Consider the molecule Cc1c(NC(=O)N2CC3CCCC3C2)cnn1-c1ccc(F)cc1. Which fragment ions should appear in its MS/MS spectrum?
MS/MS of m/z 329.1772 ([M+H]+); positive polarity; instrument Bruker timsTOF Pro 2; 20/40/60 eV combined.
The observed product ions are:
mz,intensity,formula
95.0293,3,C6H4F+
95.0859,9,C7H11+
110.0406,8,
112.1125,19,C7H14N+
122.0390,4,
135.0483,3,
136.0550,7,
138.0918,3,C8H12NO+
148.0551,13,
163.0671,10,C9H8FN2+
173.0519,3,C10H6FN2+
174.0582,4,C10H7FN2+
175.0665,21,C10H8FN2+
190.0781,8,C10H9FN3+
218.0731,100,C11H9FN3O+
329.1780,66,C18H22FN4O+
Ion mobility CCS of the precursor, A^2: 185.7
